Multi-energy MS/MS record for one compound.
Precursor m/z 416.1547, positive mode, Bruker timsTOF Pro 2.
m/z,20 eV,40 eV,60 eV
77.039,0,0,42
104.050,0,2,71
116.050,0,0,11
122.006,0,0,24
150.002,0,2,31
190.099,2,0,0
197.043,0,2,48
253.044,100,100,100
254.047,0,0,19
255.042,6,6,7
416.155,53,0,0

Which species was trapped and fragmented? [M+H]+
Write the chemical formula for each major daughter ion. 253.044 C14H9N2OS+; 116.050 C8H6N+; 104.050 C7H6N+; 77.039 C6H5+
Empirical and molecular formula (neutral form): C23H21N5OS
Report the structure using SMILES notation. O=C(c1cn(-c2ccccc2)nc1-c1cccs1)N1CCN(c2ccccn2)CC1
